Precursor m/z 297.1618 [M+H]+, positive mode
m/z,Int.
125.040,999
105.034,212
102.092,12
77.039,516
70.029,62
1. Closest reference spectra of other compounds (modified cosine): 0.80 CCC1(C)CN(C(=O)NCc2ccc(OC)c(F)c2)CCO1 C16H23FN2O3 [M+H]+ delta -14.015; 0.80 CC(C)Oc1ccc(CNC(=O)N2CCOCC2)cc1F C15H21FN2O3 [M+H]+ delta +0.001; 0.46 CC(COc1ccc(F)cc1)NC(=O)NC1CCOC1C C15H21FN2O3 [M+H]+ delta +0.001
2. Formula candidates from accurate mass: C15H21FN2O3 (+3.0 ppm), C15H24N2O2S (-4.5 ppm), C11H20N8S (+4.6 ppm), C13H18F2N6 (-5.3 ppm), C9H22FN6O2P (+6.5 ppm); 25 CHNOPSFCl formulas within 10 ppm
3. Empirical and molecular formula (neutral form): C15H21FN2O3
4. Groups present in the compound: urea; benzene ring; morpholine; aryl fluoride
5. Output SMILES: CCOc1ccc(CNC(=O)N2CCOC(C)C2)cc1F
6. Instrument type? Bruker timsTOF Pro 2
7. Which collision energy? 60 eV
8. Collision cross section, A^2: 173.4
